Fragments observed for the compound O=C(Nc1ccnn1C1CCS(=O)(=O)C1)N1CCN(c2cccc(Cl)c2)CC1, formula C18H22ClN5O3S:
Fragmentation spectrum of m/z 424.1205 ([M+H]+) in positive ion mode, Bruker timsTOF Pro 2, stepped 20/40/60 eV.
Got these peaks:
dominant [over 30%]: 119.017 [C4H7O2S+]; 197.085 [C10H14ClN2+]; 228.045
intermediate [5 to 30%]: 110.036 [C4H4N3O+]; 154.043 [C8H9ClN+]
